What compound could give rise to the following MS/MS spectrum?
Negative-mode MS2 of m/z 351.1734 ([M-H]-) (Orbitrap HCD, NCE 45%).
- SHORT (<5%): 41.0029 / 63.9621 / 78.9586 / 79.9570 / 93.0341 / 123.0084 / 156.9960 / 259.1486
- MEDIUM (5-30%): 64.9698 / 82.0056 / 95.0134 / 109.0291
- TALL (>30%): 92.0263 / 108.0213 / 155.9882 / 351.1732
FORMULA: C18H28N2O3S
SMILES: CC1CCN(CCC2CCCN2S(=O)(=O)c2cccc(O)c2)CC1
